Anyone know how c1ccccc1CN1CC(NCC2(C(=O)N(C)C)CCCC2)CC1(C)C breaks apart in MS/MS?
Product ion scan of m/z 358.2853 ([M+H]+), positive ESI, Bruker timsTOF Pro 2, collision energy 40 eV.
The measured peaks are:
(91.055,54)  (120.081,7)  (132.082,8)  (141.116,13)  (142.123,10)  (154.124,9)
(161.108,100)  (166.111,16)  (186.129,7)  (188.144,15)  (211.169,19)  (217.171,23)
(240.139,3)  (257.166,17)  (302.223,3)  (313.229,14)
